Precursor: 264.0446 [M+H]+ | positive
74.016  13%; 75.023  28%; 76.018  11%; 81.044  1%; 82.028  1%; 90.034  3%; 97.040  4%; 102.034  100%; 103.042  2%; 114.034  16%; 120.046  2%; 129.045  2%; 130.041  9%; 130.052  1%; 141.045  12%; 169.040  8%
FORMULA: C11H9N3O3S
FRAGMENTS: 102.034 C7H4N+; 97.040 C4H5N2O+; 75.023 C6H3+; 74.016 C6H2+
NAME: 3-cyano-N-(5-methyl-1,2-oxazol-3-yl)benzene-1-sulfonamide
SMILES: Cc1cc(NS(=O)(=O)c2cccc(C#N)c2)no1
INSTRUMENT: Bruker timsTOF Pro 2
COLLISION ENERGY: 60 eV
CCS: 159.9
